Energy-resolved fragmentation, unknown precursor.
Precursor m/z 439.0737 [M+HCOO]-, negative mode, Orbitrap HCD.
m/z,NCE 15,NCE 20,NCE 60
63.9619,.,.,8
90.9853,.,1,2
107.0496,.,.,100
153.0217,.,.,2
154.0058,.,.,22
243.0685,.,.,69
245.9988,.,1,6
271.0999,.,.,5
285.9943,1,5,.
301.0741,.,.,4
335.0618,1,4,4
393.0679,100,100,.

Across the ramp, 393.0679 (C18H18ClN2O4S-) is the base peak at the low end and 107.0496 (C7H7O-) at the high end.
1. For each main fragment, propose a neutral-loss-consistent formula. 393.0679 C18H18ClN2O4S-; 243.0685 C14H12ClN2-; 154.0058 C7H5ClNO-; 107.0496 C7H7O-
2. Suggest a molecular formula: C18H19ClN2O4S
3. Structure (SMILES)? Cc1cccc(OCC(=O)Nc2ccc(Cl)c(N3CCCS3(=O)=O)c2)c1
